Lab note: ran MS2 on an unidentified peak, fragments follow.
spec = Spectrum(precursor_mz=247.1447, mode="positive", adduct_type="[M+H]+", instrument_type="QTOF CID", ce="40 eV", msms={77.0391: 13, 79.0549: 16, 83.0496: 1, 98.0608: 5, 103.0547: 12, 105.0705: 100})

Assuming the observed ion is [M+H]+, M is 247.1447 - 1.0073 = 246.1374 Da.
Against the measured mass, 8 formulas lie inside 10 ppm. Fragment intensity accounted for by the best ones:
C11H19FN2O3 -2.2 ppm, 83%
C14H18N2O2 +2.4 ppm, 100%
C9H18F4N2O +7.7 ppm, 79%
C7H15FN8O +8.7 ppm, 100%
Result: C14H18N2O2 (+2.4 ppm, RDBE 7). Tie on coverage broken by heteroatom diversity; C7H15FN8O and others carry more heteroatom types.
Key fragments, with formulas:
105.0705 C8H9+, loss of C6H10N2O2
103.0547 C8H7+, loss of C6H12N2O2
98.0608 C5H8NO+, loss of C9H11NO
79.0549 C6H7+, loss of C8H12N2O2
77.0391 C6H5+, loss of C8H14N2O2; phenyl
Observed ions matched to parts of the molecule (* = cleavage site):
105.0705 *Cc1cccc(C)c1
103.0547 *Cc1cccc(C)c1
79.0549 *c1cccc(*)c1
77.0391 *c1cccc(*)c1
Record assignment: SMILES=Cc1cccc(CN2C(=O)NC(C)C(C)C2=O)c1; formula=C14H18N2O2
